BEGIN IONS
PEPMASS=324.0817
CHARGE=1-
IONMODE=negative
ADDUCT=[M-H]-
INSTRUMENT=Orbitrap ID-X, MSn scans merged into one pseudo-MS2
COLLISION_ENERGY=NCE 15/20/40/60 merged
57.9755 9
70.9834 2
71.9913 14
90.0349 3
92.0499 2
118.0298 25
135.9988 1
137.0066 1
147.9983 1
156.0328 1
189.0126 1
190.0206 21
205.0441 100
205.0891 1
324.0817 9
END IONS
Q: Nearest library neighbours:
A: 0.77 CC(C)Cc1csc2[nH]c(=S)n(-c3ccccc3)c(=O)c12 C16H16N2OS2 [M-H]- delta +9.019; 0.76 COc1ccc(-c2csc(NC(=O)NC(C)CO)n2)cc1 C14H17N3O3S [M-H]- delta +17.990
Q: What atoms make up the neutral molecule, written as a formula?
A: C17H15N3O2S
Q: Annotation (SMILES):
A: N(C(=O)Nc1ccccc1)c1nc(-c2ccc(OC)cc2)cs1
